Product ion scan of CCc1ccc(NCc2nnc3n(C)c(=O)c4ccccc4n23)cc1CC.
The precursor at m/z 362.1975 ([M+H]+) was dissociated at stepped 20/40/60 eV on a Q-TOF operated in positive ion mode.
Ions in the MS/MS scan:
mz        Abund
116.050   123
130.030   51
132.046   53
144.046   223
147.105   79
162.129   650
185.072   78
201.078   947
213.078   999
362.198   236
